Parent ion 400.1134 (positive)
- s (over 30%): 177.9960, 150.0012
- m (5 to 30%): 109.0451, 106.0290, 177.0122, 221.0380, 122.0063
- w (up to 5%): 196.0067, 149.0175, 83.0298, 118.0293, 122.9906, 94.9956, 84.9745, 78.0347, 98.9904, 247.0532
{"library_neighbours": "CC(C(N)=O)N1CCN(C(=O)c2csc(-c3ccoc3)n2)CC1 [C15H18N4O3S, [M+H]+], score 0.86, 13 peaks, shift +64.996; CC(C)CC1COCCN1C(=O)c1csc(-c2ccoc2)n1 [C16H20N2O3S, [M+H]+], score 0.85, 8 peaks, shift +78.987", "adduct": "[M+H]+", "neutral_mass": "399.1053", "candidate_formulas": "C14H18ClN7O5 (+0.8 ppm), C14H26ClN3O4S2 (+2.0 ppm), C20H18FN3O3S (+2.1 ppm), C23H14F5N (+3.7 ppm), C15H16ClF2N7O2 (+9.8 ppm); 171 CHNOPSFCl formulas within 10 ppm", "formula": "C20H18FN3O3S", "precursor_ion": "C20H19FN3O3S+", "diagnostic_ions": "109.0451 = fluorobenzyl", "groups": "amide; benzene ring; piperazine; furan; thiazole; aryl fluoride", "smiles": "O=C(Cc1ccccc1F)N1CCN(C(=O)c2csc(-c3ccoc3)n2)CC1", "instrument": "Bruker timsTOF Pro 2", "collision_energy": "60 eV", "ccs": "180.7"}
